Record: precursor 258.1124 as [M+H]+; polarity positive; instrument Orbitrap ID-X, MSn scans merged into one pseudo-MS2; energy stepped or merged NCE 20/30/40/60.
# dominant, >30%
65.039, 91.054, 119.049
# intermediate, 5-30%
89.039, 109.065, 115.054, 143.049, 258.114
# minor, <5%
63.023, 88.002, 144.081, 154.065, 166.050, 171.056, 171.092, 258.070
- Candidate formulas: C15H15NO3 (-0.3 ppm), C10H16ClN5O (+3.1 ppm), C12H16FNO4 (-4.7 ppm), C10H15F4NO2 (+4.8 ppm); 13 CHNOPSFCl formulas within 5 ppm
- Elemental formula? C15H15NO3
- Fragmentation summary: 166.050 C8H8NO3+, 154.065 C11H8N+, 119.049 C8H7O+, 91.054 C7H7+, 89.039 C7H5+, 65.039 C5H5+
- Which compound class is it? Organic oxygen compounds > Organooxygen compounds > Carbonyl compounds
- SMILES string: Cc1ccc(C(=O)c2ccc(CC(=O)O)n2C)cc1
- What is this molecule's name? tolmetin
